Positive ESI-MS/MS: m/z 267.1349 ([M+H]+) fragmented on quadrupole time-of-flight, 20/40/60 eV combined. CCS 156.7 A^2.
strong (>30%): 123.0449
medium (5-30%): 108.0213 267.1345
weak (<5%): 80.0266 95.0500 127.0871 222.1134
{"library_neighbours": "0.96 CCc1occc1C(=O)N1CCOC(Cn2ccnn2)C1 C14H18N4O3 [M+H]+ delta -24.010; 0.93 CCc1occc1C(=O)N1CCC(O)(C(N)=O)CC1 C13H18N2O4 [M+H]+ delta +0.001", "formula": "C13H18N2O4", "fragments": "222.1134 C12H16NO3+, 127.0871 C6H11N2O+, 123.0449 C7H7O2+, 108.0213 C6H4O2+, 80.0266 C5H4O+", "smiles": "CCc1occc1C(=O)N1CCCC(O)(C(N)=O)C1"}
